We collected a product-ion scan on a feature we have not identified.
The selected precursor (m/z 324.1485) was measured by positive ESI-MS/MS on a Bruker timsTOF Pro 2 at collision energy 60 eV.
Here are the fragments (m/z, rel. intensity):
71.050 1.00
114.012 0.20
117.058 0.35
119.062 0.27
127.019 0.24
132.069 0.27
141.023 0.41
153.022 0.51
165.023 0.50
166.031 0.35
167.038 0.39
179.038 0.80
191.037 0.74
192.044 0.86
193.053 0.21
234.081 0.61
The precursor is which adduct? [M+H]+
Provide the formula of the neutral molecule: C16H22ClN3O2
Substructures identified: amide, tertiary amine, aniline nitrogen, benzene ring, piperazine, aryl chloride
Output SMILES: CN1CCN(c2ccc(Cl)cc2NC(=O)C2CCCO2)CC1
